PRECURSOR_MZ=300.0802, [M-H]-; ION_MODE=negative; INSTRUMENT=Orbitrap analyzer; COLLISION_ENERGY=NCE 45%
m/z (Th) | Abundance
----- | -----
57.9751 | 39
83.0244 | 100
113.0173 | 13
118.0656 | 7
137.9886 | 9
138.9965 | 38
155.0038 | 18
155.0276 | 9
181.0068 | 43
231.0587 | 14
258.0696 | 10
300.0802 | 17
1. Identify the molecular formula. C15H15N3O2S
2. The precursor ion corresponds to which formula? C15H14N3O2S-
3. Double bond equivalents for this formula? 10
4. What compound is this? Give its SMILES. c1ccc2c(c1)N(C(=O)Cc1csc(NC(C)=O)n1)CC2
